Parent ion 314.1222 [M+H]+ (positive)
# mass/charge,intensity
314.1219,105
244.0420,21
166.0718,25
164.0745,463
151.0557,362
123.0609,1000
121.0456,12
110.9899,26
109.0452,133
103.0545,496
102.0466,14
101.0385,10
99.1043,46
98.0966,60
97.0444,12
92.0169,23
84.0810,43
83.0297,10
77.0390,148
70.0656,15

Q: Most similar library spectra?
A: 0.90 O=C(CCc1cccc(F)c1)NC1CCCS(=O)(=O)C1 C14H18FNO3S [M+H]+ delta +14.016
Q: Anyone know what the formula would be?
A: C15H20FNO3S
Q: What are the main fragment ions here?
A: 164.0745 C6H14NO2S+, 151.0557 C9H8FO+, 123.0609 C8H8F+, 109.0452 C7H6F+, 103.0545 C8H7+, 99.1043 C6H13N+, 98.0966 C6H12N+, 77.0390 C6H5+
Q: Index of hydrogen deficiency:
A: 6
Q: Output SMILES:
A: CC1(C)CN(C(=O)CCc2cccc(F)c2)CCS1(=O)=O
Q: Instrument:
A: Bruker timsTOF Pro 2
Q: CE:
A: stepped 20/40/60 eV
Q: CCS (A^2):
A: 170.6
